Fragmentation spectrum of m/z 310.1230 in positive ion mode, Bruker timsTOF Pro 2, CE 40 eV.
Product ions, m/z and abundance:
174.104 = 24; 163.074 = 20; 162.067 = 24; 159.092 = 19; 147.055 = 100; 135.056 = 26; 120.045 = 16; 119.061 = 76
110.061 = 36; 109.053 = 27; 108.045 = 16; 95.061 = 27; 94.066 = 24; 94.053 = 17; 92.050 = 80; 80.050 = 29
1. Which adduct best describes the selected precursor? [M+H]+
2. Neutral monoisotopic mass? 309.1147
3. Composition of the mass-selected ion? C14H20N3O3S+
4. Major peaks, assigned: 147.055 C8H7N2O+, 110.061 C6H8NO+, 109.053 C6H7NO+
5. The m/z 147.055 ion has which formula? C8H7N2O+
6. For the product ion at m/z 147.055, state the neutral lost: C6H13NO2S
7. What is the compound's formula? C14H19N3O3S
8. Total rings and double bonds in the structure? 7
9. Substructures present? benzene ring
10. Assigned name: dimethyl[(3-{[5-(propan-2-yl)-1,2,4-oxadiazol-3-yl]methoxy}phenyl)imino]-lambda6-sulfanone
11. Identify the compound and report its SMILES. c1c(N=S(C)(C)=O)cccc1OCc1noc(C(C)C)n1
